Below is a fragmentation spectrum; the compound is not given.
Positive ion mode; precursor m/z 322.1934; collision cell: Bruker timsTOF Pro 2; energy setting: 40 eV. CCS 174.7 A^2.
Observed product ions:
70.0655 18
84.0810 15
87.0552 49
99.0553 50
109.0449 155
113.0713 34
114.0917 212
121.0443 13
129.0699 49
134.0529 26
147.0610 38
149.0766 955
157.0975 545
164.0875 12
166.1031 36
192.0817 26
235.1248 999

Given [M+H]+, one obtains M = 322.1934 - 1.0073 = 321.1861 Da.
19 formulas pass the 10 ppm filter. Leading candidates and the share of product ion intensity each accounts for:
C18H28NO2P +1.1 ppm, 40%
C17H24FN3O2 +2.7 ppm, 99%
C10H21F2N9O +7.5 ppm, 52%
C12H27N5O3S +8.3 ppm, 62%
C22H24FN -9.8 ppm, 41%
m/z 149.0766 unexplained by C12H27N5O3S; explained by C17H24FN3O2 as C10H10F+.
C17H24FN3O2 was retained as the molecular formula: +2.7 ppm, RDBE 7, best fragment agreement.
Going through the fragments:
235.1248 C13H16FN2O+, loss of morpholine (C4H9NO)
157.0975 C7H13N2O2+, loss of C10H12FN
149.0766 C10H10F+, loss of C7H15N3O2
114.0917 C6H12NO+, loss of C11H13FN2O
109.0449 C7H6F+, loss of C10H19N3O2; fluorobenzyl
Assigned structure O=C(NCCN1CCOCC1)N1CCCC1c1cccc(F)c1; molecular formula C17H24FN3O2.
